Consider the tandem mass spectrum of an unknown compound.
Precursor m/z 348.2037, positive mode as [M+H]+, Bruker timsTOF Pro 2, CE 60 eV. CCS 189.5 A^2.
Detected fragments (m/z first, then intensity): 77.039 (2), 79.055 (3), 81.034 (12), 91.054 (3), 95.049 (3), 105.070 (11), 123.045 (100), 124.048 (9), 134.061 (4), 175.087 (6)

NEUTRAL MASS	347.1957
PRECURSOR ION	C17H26N5O3+
FRAGMENTS	175.087 C10H11N2O+; 123.045 C7H7O2+; 81.034 C5H5O+
FORMULA	C17H25N5O3
RDBE	8
GROUPS	amide, tertiary amine, aniline nitrogen, piperidine, furan
SMILES	Cc1cc(C(=O)NC2CCN(Cc3nc(N(C)C)no3)CC2)c(C)o1
